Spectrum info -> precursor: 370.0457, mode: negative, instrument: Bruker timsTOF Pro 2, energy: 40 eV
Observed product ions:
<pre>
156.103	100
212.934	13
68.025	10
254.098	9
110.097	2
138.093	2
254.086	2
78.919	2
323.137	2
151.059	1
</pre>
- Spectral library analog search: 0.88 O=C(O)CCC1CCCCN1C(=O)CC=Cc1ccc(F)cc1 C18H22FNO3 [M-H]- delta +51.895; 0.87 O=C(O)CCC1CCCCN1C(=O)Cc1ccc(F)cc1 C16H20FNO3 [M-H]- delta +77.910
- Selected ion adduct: [M-H]-
- Deduce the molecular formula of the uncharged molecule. C16H19BrFNO3
- Peak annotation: 254.098 C16H13FNO-, 156.103 C8H14NO2-, 68.025 C4H4O-
- Count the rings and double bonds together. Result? 7
- SMILES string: O=C(O)CCC1CCCN(C(=O)Cc2ccc(F)c(Br)c2)C1
- Known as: 3-{1-[2-(3-bromo-4-fluorophenyl)acetyl]piperidin-3-yl}propanoic acid
